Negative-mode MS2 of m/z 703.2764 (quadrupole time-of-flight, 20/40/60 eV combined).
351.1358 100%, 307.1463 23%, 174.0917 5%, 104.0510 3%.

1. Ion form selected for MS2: [2M-H]-
2. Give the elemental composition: C20H20N2O4
3. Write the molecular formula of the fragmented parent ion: C40H39N4O8-
4. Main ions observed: 351.1358 C20H19N2O4-, 307.1463 C19H19N2O2-, 174.0917 C11H12NO-
5. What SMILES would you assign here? O=C(O)c1cccc(CNC(=O)c2cccc(CN3CCCC3=O)c2)c1
6. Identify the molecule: 3-[({3-[(2-oxopyrrolidin-1-yl)methyl]phenyl}formamido)methyl]benzoic acid
